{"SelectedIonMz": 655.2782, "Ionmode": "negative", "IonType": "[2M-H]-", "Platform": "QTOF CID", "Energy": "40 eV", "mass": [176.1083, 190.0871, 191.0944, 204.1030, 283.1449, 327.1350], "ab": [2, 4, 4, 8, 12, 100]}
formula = C18H20N2O4
smiles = O(Cc1cccnc1)c1cccc(C(=O)NC(C(=O)O)C(C)C)c1
